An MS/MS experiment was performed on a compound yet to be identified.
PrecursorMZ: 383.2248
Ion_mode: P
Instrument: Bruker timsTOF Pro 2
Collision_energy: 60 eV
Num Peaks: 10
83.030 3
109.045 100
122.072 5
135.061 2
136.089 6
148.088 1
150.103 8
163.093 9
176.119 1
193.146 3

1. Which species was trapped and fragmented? [M+H]+
2. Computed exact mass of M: 382.2169
3. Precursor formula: C22H28FN4O+
4. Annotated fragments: 163.093 C11H12F+; 109.045 C7H6F+
5. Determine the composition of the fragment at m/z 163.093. C11H12F+
6. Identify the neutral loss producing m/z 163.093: C11H16N4O
7. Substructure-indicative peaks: 109.045 = fluorobenzyl
8. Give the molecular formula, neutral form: C22H27FN4O
9. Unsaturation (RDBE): 11
10. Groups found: amide, aniline nitrogen, benzene ring, aryl fluoride
11. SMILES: Cc1ccc(N2CCCN(C(=O)C3(c4ccc(F)cc4)CCCC3)CC2)nn1
12. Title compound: 1-[1-(4-fluorophenyl)cyclopentanecarbonyl]-4-(6-methylpyridazin-3-yl)-1,4-diazepane
